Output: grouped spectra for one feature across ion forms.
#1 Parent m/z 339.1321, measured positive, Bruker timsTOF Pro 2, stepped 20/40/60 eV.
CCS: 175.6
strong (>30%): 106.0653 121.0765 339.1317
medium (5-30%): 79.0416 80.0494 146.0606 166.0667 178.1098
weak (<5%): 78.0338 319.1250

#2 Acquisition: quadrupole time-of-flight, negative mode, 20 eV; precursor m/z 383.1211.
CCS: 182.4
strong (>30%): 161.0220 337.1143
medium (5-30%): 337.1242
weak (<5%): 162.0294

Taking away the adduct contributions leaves 338.1248 from 339.1321 as [M+H]+; 338.1229 from 383.1211 as [M+HCOO]-.
What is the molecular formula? C17H17F3N2O2. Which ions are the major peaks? from the [M+H]+ precursor, 178.1098 C10H14N2O+; 121.0765 C7H9N2+; 106.0653 C7H8N+; 80.0494 C5H6N+; 79.0416 C5H5N+. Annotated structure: CC(Oc1ccccc1C(F)(F)F)C(=O)NC(C)c1cccnc1.
